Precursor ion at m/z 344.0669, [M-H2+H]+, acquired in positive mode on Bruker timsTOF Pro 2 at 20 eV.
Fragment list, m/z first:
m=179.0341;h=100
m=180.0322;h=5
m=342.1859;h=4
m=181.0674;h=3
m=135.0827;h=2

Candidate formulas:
C18H16ClNO4 (-4.4 ppm), C14H11F4N3O3 (+4.7 ppm), C12H13F6N3S (+5.3 ppm), C14H9F2N7O2 (-9.6 ppm); 95 CHNOPSFCl formulas within 10 ppm
Anyone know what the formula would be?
C18H16ClNO4
Please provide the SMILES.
O=C(O)COc1cccc(C(=O)N2CCc3c(Cl)cccc3C2)c1
